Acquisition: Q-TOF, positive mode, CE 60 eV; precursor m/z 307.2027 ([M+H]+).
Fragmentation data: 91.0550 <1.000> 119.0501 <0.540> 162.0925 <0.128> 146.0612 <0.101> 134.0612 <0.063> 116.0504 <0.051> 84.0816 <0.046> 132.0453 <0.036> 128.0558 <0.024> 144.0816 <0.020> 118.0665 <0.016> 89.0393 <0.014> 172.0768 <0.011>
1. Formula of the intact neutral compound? C17H26N2O3
2. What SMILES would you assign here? CN(C)C(=O)c1ccccc1CN1CC(CO)OC(C)(C)C1
3. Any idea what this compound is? 2-{[6-(hydroxymethyl)-2,2-dimethylmorpholin-4-yl]methyl}-N,N-dimethylbenzamide
